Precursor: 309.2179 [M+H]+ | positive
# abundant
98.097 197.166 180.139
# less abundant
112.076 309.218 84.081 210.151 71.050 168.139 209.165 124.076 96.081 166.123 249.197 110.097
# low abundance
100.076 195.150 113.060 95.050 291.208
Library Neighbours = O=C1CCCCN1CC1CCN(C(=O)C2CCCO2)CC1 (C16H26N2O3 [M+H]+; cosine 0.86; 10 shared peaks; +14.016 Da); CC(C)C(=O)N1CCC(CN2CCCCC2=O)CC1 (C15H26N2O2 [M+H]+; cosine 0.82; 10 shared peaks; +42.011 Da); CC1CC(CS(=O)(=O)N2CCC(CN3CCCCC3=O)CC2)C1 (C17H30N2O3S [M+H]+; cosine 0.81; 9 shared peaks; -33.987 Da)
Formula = C17H28N2O3
Smiles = O=C(O)CC1(CN2CCC(CN3CCCCC3=O)CC2)CC1
Instrument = Bruker timsTOF Pro 2
Collision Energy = 40 eV
Ccs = 171.7
